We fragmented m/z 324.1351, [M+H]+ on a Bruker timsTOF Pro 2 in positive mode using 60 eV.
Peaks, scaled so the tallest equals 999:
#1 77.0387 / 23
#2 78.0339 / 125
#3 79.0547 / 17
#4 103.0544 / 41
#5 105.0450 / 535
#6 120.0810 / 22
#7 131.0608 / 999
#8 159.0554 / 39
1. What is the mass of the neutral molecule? 323.1270
2. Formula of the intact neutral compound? C18H17N3O3
3. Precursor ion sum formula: C18H18N3O3+
4. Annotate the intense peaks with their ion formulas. 159.0554 C9H7N2O+; 131.0608 C8H7N2+; 103.0544 C8H7+
5. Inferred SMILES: O=C(Cc1cn2ccccc2n1)NC(Cc1ccccc1)C(=O)O
